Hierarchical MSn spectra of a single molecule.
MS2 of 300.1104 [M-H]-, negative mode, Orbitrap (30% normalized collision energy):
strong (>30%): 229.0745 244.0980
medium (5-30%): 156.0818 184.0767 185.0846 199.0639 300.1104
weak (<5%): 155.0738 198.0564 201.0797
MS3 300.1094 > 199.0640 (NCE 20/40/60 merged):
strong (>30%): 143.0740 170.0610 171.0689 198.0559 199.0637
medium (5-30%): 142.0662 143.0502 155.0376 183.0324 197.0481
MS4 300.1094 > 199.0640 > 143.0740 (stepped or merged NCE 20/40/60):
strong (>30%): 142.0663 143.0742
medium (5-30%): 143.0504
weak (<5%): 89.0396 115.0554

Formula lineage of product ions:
C14H14N5O3- -(C2H5N4O)-> C12H9NO2- -(C2O2)-> C10H9N-
Formula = C14H15N5O3
Smiles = COC(=O)C1=C(C)Nc2nnnn2C1c1cccc(OC)c1
Name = methyl 7-(3-methoxyphenyl)-5-methyl-4,7-dihydrotetrazolo[1,5-a]pyrimidine-6-carboxylate
